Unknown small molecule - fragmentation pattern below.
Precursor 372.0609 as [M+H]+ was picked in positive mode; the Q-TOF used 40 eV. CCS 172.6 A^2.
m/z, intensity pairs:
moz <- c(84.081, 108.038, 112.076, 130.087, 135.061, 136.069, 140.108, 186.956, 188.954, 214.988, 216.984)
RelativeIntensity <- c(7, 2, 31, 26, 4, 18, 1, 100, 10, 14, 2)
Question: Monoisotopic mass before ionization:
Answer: 371.0532
Question: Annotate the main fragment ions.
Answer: 186.956 C7H5BrF+, 130.087 C6H12NO2+, 112.076 C6H10NO+
Question: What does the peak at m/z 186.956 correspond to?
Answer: C7H5BrF+
Question: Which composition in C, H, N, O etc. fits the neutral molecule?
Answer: C16H19BrFNO3
Question: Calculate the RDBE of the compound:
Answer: 7
Question: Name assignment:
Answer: 1-[3-(3-bromo-4-fluorophenyl)-2-methylpropanoyl]piperidine-4-carboxylic acid
Question: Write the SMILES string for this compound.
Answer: CC(Cc1ccc(F)c(Br)c1)C(=O)N1CCC(C(=O)O)CC1
